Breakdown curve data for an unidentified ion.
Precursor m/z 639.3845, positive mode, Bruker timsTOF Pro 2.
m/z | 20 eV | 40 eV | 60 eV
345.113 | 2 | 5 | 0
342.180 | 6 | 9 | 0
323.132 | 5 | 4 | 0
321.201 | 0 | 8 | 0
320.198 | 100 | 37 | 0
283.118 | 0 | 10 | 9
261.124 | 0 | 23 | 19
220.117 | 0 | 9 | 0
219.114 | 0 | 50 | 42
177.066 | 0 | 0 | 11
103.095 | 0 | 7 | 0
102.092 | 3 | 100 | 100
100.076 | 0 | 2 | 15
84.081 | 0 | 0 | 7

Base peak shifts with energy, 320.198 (C17H26N3O3+) first, then 102.092 (C5H12NO+) at the top of the ramp.
Adduct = [2M+H]+
Formula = C17H25N3O3
Smiles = CC(C)NC(=O)c1cccc(CNC(=O)N2CCOC(C)C2)c1
